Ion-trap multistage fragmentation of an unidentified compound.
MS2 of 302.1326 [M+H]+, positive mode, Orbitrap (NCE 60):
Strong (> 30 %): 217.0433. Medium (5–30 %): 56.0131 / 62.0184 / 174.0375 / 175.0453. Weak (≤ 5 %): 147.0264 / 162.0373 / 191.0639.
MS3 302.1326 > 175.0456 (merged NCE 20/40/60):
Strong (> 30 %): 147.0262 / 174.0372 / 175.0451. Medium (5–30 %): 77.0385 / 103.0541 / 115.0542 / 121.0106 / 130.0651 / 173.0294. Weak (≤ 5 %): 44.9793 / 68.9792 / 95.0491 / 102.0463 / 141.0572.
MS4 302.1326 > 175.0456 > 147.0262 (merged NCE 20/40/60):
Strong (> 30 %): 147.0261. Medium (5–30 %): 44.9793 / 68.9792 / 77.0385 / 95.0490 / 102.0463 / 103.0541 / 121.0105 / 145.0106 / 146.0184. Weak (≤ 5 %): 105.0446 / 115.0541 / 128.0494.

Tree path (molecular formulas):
C16H20N3OS+ -(C6H11N2O)-> C10H9NS+ -(CH2N)-> C9H7S+
{"formula": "C16H19N3OS", "smiles": "O=C(NCc1cncc(-c2cccs2)c1)NC1CCCC1"}
